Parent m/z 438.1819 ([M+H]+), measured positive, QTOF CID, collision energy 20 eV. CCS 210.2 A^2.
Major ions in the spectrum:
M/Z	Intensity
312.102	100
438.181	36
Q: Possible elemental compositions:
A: C16H25F6N3O4 (-0.7 ppm), C19H27N5O5S (+3.1 ppm), C32H23NO (-7.6 ppm); 171 CHNOPSFCl formulas within 10 ppm
Q: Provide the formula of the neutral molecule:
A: C19H27N5O5S
Q: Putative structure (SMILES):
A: [O-][N+](=O)c1ccc(S(=O)(=O)N2CCCN(Cc3noc(C(C)(C)C)n3)CC2)cc1C
